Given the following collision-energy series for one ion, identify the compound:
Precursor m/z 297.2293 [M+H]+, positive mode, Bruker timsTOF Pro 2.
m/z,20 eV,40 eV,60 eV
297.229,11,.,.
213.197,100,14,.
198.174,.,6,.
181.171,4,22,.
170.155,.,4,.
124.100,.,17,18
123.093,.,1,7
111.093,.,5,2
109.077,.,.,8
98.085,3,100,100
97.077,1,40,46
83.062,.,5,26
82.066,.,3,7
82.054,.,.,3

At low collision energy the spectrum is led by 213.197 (C12H25N2O+); at high energy, 98.085 (C5H10N2+) takes over.
{"fragments": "213.197 C12H25N2O+; 181.171 C11H21N2+; 124.100 C7H12N2+; 98.085 C5H10N2+; 97.077 C5H9N2+; 83.062 C4H7N2+", "formula": "C15H28N4O2", "smiles": "COC(CC(C)C)CN1CCN(C)C(c2nc(C)no2)C1"}
